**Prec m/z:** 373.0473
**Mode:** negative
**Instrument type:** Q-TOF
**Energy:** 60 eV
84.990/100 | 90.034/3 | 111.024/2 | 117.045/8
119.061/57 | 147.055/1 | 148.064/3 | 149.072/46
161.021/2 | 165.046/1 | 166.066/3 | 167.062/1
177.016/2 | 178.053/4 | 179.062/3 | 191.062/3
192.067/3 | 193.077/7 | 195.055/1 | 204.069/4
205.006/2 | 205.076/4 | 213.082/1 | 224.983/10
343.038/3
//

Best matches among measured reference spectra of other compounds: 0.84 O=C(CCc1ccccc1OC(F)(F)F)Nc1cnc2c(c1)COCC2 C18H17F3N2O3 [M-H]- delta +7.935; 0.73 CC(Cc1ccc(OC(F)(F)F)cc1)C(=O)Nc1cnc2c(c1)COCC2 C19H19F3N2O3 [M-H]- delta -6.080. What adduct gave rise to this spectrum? [M-H]-. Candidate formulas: C15H13F3N2O4S (-0.6 ppm), C10H16FN2O10P (+5.1 ppm), C21H11FN2O2S (+5.5 ppm); 186 CHNOPSFCl formulas within 10 ppm. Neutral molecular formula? C15H13F3N2O4S. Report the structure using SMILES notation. O=S(=O)(Nc1cnc2c(c1)COCC2)c1cccc(OC(F)(F)F)c1.
